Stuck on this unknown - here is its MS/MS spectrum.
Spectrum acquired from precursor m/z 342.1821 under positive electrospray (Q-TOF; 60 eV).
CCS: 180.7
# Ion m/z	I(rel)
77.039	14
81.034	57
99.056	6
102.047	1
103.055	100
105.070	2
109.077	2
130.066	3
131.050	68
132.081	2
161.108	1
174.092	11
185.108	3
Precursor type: [M+H]+
What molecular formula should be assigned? C19H23N3O3
Substructures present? amide, lactam, tertiary amine, benzene ring, furan
Best-matching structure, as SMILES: CN(Cc1ccco1)C(=O)CN1CCNC(=O)CC1c1ccccc1
